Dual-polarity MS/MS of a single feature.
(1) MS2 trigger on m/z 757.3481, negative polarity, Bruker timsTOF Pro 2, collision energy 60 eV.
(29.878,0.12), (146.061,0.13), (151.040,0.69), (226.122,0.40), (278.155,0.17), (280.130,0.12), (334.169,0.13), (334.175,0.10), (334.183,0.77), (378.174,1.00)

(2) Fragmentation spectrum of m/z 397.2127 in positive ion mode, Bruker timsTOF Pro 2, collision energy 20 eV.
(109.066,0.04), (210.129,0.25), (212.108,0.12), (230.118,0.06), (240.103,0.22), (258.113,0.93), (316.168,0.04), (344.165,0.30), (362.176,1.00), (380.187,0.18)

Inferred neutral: 379.1777 from 757.3481 as [2M-H]-; 379.1789 from 397.2127 as [M+NH4]+
{"formula": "C23H25NO4", "fragments": "from the [M+NH4]+ precursor, 362.176 C23H24NO3+, 344.165 C23H22NO2+, 258.113 C15H16NO3+, 240.103 C15H14NO2+, 210.129 C15H16N+", "smiles": "O=C(Nc1cccc(COCCc2ccccc2)c1)C1CC2(C1)CC2C(=O)O", "name": "5-({3-[(2-phenylethoxy)methyl]phenyl}carbamoyl)spiro[2.3]hexane-1-carboxylic acid"}
